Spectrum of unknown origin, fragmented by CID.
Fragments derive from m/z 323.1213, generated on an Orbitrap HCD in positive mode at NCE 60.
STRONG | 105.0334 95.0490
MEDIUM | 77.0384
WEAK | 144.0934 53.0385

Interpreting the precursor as [M+H]+ gives M = 323.1213 - 1.0073, i.e. 322.1140 Da.
Mass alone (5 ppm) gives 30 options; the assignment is C19H18N2OS, error +0.1 ppm, RDBE 12.
Given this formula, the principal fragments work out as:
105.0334 C7H5O+, loss of C12H14N2S; benzoyl
77.0384 C6H5+, loss of C13H14N2OS; phenyl
Fragment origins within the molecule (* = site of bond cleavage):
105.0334 *C(=O)c1ccccc1
77.0384 *c1ccccc1
The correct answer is INH6, C19H18N2OS, SMILES Cc1cc(C)c(-c2csc(NC(=O)c3ccccc3)n2)c(C)c1.
